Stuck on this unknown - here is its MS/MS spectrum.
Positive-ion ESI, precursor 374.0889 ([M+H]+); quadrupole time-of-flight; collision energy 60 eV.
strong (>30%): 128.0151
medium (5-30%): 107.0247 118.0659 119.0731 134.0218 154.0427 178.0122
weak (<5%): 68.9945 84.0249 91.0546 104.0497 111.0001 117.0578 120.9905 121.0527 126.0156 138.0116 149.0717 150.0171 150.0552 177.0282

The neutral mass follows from [M+H]+ as 374.0889 - 1.0073 = 373.0816 Da.
How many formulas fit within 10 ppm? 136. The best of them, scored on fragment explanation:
C13H16ClF4N3O3 0.0 ppm, 100%
C12H16F4N3O4P +0.5 ppm, 100%
C14H14F3N5O2S -1.1 ppm, 100%
C11H12F5N5O4 +1.8 ppm, 100%
C16H15ClF3N3O2 +3.0 ppm, 100%
Candidates C16H15ClF3N3O2 and C11H12F5N5O4 explain the spectrum equally; C16H15ClF3N3O2 is correct (+3.0 ppm, RDBE 9).
My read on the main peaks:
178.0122 C6H3F3NO2+, loss of C10H13ClN2
134.0218 C5H3F3N+, loss of C11H13ClN2O2
119.0731 C8H9N+, loss of C8H7ClF3N2O2
Substructures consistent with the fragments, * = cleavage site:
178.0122 *C(=O)c1c(C)noc1C(F)(F)F
Compound: Cc1noc(C(F)(F)F)c1C(=O)N1CCN(c2cccc(Cl)c2)CC1; Formula: C16H15ClF3N3O2
